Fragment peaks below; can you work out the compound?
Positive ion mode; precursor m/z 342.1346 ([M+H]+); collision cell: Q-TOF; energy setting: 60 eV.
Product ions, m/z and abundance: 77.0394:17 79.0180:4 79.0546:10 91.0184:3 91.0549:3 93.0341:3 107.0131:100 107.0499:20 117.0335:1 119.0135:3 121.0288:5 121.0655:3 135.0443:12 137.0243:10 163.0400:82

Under [M+H]+, neutral M equals 342.1346 - 1.0073 = 341.1273 Da.
Got 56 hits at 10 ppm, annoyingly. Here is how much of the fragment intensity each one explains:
C16H20FNO6 -0.4 ppm, 100%
C12H19N7O3S +0.9 ppm, 100%
C19H19NO5 +2.9 ppm, 100%
C14H20ClN5O3 +5.4 ppm, 100%
Equal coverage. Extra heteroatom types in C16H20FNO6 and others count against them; C19H19NO5 stands (+2.9 ppm, RDBE 11).
Given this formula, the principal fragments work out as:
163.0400 C9H7O3+, loss of C10H13NO2
137.0243 C7H5O3+, loss of C12H15NO2
135.0443 C8H7O2+, loss of C11H13NO3
121.0288 C7H5O2+, loss of C12H15NO3
107.0499 C7H7O+, loss of C12H13NO4
107.0131 C6H3O2+, loss of C13H17NO3
79.0546 C6H7+, loss of C13H13NO5
79.0180 C5H3O+, loss of C14H17NO4
77.0394 C6H5+, loss of C13H15NO5; phenyl
Candidate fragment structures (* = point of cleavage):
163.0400 *C(=O)c1cccc2c1OCCO2
135.0443 *c1cccc2c1OCCO2
79.0546 *c1ccccc1
77.0394 *c1ccccc1
The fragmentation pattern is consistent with COC(=O)C(c1ccccc1)N(C)C(=O)c1cccc2c1OCCO2, formula C19H19NO5.
